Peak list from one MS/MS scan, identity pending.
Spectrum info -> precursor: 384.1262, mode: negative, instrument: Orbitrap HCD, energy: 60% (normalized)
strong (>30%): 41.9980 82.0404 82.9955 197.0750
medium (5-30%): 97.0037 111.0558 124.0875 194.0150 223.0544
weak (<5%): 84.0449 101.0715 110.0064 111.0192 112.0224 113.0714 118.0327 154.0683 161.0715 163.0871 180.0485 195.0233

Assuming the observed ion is [M+Cl]-, M is 384.1262 - 34.9694 = 349.1568 Da.
Of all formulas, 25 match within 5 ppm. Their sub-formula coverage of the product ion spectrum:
C11H24ClN9S +1.2 ppm, 72%
C16H23N5O2S -1.3 ppm, 100%
C13H21F2N5O4 +1.8 ppm, 98%
C13H24FN5O3S -4.6 ppm, 99%
The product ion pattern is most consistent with C16H23N5O2S (mass error -1.3 ppm, RDBE 8).
Reading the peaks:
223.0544 C10H11N2O2S-, loss of C6H12ClN3
197.0750 C9H13N2OS-, loss of C7H10ClN3O
124.0875 C6H10N3-, loss of C10H13ClN2O2S
113.0714 C5H9N2O-, loss of C11H14ClN3OS
111.0558 C5H7N2O-, loss of C11H16ClN3OS
82.9955 C4H3S-, loss of C12H20ClN5O2
82.0404 C3H4N3-, loss of C13H19ClN2O2S
41.9980 CNO-, loss of C15H23ClN4OS; cyanate
Match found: C16H23N5O2S / CCCn1nccc1NC(=O)NC(CC)C(=O)NCc1cccs1
Heads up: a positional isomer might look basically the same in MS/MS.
